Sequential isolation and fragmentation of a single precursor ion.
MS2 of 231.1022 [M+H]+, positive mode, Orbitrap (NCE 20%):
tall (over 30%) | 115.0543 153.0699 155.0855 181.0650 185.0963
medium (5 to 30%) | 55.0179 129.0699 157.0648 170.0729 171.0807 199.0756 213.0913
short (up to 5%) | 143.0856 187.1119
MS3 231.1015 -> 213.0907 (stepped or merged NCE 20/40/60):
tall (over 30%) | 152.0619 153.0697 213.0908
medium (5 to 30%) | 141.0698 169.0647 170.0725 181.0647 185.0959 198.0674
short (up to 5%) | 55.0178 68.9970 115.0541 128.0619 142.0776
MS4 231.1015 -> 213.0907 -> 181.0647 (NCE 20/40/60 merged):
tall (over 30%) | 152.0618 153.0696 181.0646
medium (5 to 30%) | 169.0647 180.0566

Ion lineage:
C14H15O3+ -(H2O)-> C14H13O2+ -(CH4O)-> C13H9O+
Which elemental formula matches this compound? C14H14O3. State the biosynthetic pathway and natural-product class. Shikimates and Phenylpropanoids / Styrylpyrones / Kavalactones and derivatives. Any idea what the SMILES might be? COC1=CC(=O)OC(C=Cc2ccccc2)C1. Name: Kawain. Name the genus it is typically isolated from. Piper.
